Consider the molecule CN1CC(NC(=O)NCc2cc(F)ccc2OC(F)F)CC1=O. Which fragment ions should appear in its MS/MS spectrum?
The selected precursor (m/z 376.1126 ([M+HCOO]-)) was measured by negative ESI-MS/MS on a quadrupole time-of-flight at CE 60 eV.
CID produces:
BIG PEAKS [above 30% of base peak] | 140.0518 [C7H7FNO-]
MID-SIZE PEAKS [5-30%] | 111.0257 [C6H4FO-]; 124.0340
SMALL PEAKS [below 5%] | 138.0364 [C7H5FNO-]
CCS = 181.9
